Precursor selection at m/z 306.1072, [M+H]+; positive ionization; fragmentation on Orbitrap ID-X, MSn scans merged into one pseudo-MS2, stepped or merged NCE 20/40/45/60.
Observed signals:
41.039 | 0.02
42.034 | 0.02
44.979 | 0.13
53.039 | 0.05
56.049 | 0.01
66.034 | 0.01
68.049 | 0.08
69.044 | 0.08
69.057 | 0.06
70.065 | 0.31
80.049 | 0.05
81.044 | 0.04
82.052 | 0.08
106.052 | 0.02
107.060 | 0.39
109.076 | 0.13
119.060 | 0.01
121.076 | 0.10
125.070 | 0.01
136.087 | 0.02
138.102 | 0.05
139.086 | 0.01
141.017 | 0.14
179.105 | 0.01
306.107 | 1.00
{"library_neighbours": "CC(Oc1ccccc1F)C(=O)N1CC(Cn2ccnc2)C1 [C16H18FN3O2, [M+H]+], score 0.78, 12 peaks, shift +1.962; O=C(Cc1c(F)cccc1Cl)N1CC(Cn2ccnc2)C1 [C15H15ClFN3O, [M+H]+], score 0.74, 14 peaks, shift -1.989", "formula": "C15H16FN3OS", "fragments": "141.017 C7H6FS+, 109.076 C6H9N2+, 107.060 C6H7N2+, 70.065 C4H8N+, 44.979 CHS+", "rdbe": "9", "smiles": "O=C(CSc1ccc(F)cc1)N1CC(Cn2ccnc2)C1"}
